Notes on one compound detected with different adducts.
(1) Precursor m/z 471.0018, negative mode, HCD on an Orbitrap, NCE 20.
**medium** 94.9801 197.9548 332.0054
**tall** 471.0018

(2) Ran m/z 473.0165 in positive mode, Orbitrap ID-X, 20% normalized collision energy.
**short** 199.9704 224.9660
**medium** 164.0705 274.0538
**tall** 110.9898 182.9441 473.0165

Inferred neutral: 472.0091 from 471.0018 as [M-H]-, 472.0092 from 473.0165 as [M+H]+
- Predicted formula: C21H17BrN2O4S
- SMILES: CCOc1cc(C=NNC(=O)c2ccc(Br)cc2)ccc1OC(=O)c1cccs1
